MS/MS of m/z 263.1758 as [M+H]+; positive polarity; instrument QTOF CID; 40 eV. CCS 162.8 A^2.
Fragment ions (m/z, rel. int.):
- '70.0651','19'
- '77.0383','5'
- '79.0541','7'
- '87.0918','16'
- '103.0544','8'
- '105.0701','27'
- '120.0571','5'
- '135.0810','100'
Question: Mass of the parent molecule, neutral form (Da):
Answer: 262.1681
Question: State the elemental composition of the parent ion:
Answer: C15H23N2O2+
Question: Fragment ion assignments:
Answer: 135.0810 C9H11O+; 105.0701 C8H9+; 70.0651 C4H8N+
Question: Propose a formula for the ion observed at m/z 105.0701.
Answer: C8H9+
Question: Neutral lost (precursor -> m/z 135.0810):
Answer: C6H12N2O
Question: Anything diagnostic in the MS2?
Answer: 77.0383 = phenyl; 70.0651 = pyrrolinium (proline/pyrrolidine immonium)
Question: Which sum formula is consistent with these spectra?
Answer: C15H22N2O2
Question: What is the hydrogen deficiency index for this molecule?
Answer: 6
Question: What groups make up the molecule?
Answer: amide, methoxy, primary amine, benzene ring, pyrrolidine
Question: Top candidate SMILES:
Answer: COc1ccc(C(C)CC(=O)N2CCC(N)C2)cc1
